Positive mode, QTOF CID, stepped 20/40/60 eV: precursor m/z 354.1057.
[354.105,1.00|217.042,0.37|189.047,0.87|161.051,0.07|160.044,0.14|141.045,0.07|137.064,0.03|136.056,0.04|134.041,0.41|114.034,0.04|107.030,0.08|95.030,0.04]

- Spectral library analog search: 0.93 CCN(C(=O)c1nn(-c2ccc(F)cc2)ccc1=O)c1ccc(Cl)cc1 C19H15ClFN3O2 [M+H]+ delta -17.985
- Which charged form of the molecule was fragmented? [M+H]+
- Formula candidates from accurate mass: C19H13F2N3O2 (+2.4 ppm), C11H17F2N5O4S (+4.2 ppm), C13H21ClF5NS (-5.4 ppm), C12H10F3N9O (+6.7 ppm); 101 CHNOPSFCl formulas within 10 ppm
- Suggest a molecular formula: C19H13F2N3O2
- What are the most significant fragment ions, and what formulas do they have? 217.042 C11H6FN2O2+, 161.051 C9H6FN2+, 136.056 C8H7FN+, 107.030 C7H4F+, 95.030 C6H4F+
- Functional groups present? amide, benzene ring, aryl fluoride
- Propose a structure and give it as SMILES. O=C(c1nn(-c2ccc(F)cc2)ccc1=O)N1CCc2cc(F)ccc21
- Which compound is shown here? 3-(5-fluoro-2,3-dihydro-1H-indole-1-carbonyl)-1-(4-fluorophenyl)-1,4-dihydropyridazin-4-one
